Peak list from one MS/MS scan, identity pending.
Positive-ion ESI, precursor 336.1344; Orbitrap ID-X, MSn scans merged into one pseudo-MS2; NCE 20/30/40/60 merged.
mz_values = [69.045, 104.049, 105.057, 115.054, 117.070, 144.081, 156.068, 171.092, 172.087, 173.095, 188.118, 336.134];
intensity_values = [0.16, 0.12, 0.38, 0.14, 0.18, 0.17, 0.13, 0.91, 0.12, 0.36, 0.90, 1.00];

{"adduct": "[M+H]+", "precursor_ion": "C19H18N3O3+", "fragments": "188.118 C11H14N3+, 173.095 C10H11N3+, 172.087 C10H10N3+, 171.092 C11H11N2+, 156.068 C10H8N2+, 105.057 C7H7N+, 104.049 C7H6N+, 69.045 C3H5N2+", "formula": "C19H17N3O3", "smiles": "CC(NC(=O)c1ccccc1C(=O)O)c1ccc(-n2ccnc2)cc1"}
